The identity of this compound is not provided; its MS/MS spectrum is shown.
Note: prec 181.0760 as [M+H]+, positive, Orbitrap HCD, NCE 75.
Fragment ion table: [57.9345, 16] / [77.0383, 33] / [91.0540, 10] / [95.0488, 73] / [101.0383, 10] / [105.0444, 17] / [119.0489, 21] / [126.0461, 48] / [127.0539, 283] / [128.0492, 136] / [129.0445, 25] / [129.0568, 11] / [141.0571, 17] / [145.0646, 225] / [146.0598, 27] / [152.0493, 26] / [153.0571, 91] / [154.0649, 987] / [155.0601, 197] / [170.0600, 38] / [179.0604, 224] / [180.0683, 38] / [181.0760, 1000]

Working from [M+H]+: M = 181.0760 - 1.0073 = 180.0687 Da.
C12H8N2 is the only composition matching at 5 ppm (delta -0.1 ppm, RDBE 10).
So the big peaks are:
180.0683 C12H8N2+, loss of H
77.0383 C6H5+, loss of C6H4N2; phenyl
Confirmed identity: 1,10-phenanthroline, C12H8N2, c1cnc2c(c1)ccc1cccnc12
